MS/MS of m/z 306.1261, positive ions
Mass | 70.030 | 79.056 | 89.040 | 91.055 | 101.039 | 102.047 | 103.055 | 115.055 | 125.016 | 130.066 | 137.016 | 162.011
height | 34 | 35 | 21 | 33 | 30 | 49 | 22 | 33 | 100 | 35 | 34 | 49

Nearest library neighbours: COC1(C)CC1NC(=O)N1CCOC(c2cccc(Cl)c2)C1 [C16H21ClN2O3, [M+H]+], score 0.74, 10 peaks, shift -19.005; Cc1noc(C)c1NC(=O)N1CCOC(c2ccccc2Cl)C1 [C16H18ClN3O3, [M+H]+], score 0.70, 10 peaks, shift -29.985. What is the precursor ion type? [M+H-H2O]+. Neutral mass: 323.1288. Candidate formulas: C17H22ClNO3 (+1.8 ppm), C15H18F5NO (-4.5 ppm), C23H17NO (-5.0 ppm), C11H17N9OS (+5.3 ppm); 42 CHNOPSFCl formulas within 10 ppm. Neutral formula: C17H22ClNO3. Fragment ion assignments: 162.011 C9H5ClN+; 130.066 C9H8N+; 125.016 C7H6Cl+; 102.047 C8H6+; 79.056 C6H7+. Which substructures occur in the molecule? amide; alcohol; benzene ring; morpholine; aryl chloride. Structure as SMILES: c1cc(Cl)ccc1C1CN(C(=O)CC(C)(O)C2CC2)CCO1. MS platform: Bruker timsTOF Pro 2. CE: 60 eV. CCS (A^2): 175.5.
